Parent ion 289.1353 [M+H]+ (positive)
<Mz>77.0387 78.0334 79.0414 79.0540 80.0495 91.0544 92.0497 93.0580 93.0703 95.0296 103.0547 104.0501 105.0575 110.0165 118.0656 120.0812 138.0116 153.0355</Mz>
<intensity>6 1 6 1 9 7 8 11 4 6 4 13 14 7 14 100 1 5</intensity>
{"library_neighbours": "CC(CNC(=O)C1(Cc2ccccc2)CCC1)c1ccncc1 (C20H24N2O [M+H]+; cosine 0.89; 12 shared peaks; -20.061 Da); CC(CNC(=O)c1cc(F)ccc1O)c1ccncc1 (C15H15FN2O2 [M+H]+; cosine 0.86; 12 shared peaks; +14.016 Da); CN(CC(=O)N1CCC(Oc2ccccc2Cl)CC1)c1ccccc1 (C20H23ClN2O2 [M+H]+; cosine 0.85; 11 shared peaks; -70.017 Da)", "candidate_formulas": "C18H21ClO (-0.2 ppm), C16H17FN2O2 (+2.1 ppm), C14H22FO3P (-3.6 ppm); 26 CHNOPSFCl formulas within 10 ppm", "formula": "C16H17FN2O2", "fragments": "120.0812 C8H10N+, 118.0656 C8H8N+, 105.0575 C7H7N+", "smiles": "Fc1ccc(OC)c(C(=O)NCC(C)c2ccncc2)c1", "instrument": "Bruker timsTOF Pro 2", "collision_energy": "60 eV", "ccs": "168.2"}
